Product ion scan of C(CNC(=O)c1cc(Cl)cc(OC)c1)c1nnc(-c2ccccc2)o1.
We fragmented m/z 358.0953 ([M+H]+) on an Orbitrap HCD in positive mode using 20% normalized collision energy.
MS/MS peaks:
peak_mz: 169.0050, 173.0708, 186.0315, 358.0945
abundance: 7, 100, 5, 4
